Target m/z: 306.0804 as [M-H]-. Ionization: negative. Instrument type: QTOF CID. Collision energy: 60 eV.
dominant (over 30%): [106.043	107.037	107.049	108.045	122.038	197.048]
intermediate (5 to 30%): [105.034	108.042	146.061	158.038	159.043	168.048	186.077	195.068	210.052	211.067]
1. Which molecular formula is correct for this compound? C15H17NO4S
2. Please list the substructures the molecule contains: phenol; aniline nitrogen; sulfonamide; benzene ring
3. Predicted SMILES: CCOc1ccc(C)cc1S(=O)(=O)Nc1cccc(O)c1
